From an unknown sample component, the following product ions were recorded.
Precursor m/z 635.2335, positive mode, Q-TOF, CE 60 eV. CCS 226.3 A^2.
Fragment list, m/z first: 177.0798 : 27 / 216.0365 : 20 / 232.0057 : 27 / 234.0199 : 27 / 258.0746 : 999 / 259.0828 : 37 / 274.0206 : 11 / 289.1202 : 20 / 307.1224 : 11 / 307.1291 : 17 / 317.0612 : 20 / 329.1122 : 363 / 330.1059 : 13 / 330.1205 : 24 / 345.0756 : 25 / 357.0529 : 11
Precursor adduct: [2M+Na]+. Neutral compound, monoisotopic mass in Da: 306.1216. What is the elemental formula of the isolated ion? C30H36N4NaO10+. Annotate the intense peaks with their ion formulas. 258.0746 C12H13NNaO4+. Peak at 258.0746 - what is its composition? C12H13NNaO4+. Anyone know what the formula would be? C15H18N2O5. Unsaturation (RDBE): 8. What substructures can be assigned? carboxylic acid, amide, lactam, benzene ring. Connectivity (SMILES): CN(CC(=O)O)C(=O)COc1ccc(N2CCCC2=O)cc1.
